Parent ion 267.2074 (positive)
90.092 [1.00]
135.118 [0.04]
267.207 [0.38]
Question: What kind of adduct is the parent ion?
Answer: [M+H]+
Question: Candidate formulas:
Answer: C8H26N8S (0.0 ppm), C12H27FN2O3 (-1.7 ppm), C15H26N2O2 (+2.6 ppm); 5 CHNOPSFCl formulas within 10 ppm
Question: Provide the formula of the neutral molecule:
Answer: C15H26N2O2
Question: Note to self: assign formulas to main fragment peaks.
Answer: 135.118 C10H15+; 90.092 C4H12NO+
Question: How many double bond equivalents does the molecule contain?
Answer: 4
Question: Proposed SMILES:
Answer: C(=O)(NC(C)(C)CO)NC12CC3CC(CC(C3)C1)C2
Question: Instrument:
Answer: Bruker timsTOF Pro 2
Question: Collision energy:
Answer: 20 eV
Question: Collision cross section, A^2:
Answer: 166.8
